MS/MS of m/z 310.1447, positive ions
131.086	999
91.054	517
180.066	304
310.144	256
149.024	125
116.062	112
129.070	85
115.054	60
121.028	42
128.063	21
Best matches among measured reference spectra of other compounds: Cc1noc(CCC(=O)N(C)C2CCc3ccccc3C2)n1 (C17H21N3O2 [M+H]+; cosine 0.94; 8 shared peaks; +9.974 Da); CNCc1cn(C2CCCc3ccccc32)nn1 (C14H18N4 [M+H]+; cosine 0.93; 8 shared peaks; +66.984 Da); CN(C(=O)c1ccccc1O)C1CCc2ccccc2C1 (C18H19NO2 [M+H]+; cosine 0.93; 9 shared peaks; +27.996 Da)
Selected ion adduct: [M+H]+
What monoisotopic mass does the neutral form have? 309.1365
Write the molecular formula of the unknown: C19H19NO3
DBE: 11
Proposed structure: c1cc(C(=O)N(C)C2CCc3ccccc3C2)ccc1C(=O)O
Instrument: Bruker timsTOF Pro 2
Collision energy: stepped 20/40/60 eV
CCS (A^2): 176.9
